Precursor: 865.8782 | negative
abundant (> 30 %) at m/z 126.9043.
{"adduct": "[M+HCOO]-", "neutral_mass": "820.8803", "formula": "C19H26I3N3O9", "smiles": "CC(=O)N(CC(O)CO)c1c(I)c(C(=O)NCC(O)CO)c(I)c(C(=O)NCC(O)CO)c1I", "name": "iohexol", "instrument": "Orbitrap ID-X", "collision_energy": "60% (normalized)"}
